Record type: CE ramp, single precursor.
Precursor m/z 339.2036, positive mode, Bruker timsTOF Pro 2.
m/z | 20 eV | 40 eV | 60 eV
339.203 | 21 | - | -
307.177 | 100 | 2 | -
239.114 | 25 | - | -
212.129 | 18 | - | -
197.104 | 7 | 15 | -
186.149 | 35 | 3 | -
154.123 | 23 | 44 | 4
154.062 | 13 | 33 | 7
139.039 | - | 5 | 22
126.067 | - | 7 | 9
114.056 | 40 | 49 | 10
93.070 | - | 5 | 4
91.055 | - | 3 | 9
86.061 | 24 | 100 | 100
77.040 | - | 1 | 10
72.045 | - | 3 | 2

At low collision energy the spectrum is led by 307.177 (C15H23N4O3+); at high energy, 86.061 (C4H8NO+) takes over.
Q: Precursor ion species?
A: [M+H]+
Q: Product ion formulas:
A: 307.177 C15H23N4O3+, 239.114 C10H15N4O3+, 212.129 C11H18NO3+, 197.104 C8H13N4O2+, 186.149 C10H20NO2+, 154.123 C9H16NO+, 154.062 C6H8N3O2+, 114.056 C5H8NO2+
Q: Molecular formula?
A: C16H26N4O4
Q: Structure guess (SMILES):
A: COc1nn(C)cc1NC(=O)N1CCOCC1C1CCCC1OC
Q: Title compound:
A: N-(3-methoxy-1-methyl-1H-pyrazol-4-yl)-3-(2-methoxycyclopentyl)morpholine-4-carboxamide
